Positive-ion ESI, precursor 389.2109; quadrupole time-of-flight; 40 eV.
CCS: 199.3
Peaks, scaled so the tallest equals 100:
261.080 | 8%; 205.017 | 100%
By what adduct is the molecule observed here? [M+H]+
What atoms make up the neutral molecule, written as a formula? C21H29ClN4O
What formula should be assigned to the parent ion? C21H30ClN4O+
Which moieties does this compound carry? amide, secondary amine, benzene ring, piperidine, pyrazole, aryl chloride
Best-matching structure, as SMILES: CC(C)(C)n1cc(C(=O)NCCC2CCCNC2)c(-c2ccccc2Cl)n1
What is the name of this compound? 1-tert-butyl-3-(2-chlorophenyl)-N-[2-(piperidin-3-yl)ethyl]-1H-pyrazole-4-carboxamide
